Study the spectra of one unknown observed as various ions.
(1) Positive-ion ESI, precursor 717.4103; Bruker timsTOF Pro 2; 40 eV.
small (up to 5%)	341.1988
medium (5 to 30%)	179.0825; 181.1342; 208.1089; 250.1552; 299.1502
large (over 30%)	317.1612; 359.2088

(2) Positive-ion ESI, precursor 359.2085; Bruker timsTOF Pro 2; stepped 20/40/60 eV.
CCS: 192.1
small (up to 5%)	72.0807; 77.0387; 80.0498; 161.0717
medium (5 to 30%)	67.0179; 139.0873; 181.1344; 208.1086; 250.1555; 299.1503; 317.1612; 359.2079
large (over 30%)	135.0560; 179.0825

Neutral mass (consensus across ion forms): 358.2015 from 717.4103 as [2M+H]+; 358.2012 from 359.2085 as [M+H]+
Formula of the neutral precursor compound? C19H26N4O3
Fragment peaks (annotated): from the [M+H]+ precursor, 317.1612 C16H21N4O3+; 208.1086 C10H14N3O2+; 181.1344 C10H17N2O+; 179.0825 C9H11N2O2+; 135.0560 C7H7N2O+
Inferred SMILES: CC1Cc2c(C(=O)N(Cc3cc(C4CC4)on3)C(C)C)n[nH]c2C(C)O1
